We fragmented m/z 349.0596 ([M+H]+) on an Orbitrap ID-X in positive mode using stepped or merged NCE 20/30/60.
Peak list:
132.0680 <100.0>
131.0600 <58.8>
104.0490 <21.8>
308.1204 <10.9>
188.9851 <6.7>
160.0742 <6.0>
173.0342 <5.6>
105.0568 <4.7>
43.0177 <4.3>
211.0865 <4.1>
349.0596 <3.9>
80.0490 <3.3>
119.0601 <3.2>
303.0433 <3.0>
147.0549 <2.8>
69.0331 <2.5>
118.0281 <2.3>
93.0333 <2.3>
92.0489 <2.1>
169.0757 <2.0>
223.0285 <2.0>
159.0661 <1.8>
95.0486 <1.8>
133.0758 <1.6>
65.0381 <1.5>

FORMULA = C14H12N4O5S
SMILES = Cc1oc(C(=O)O)cc1S(=O)(=O)Nc1ccccc1-n1ccnn1
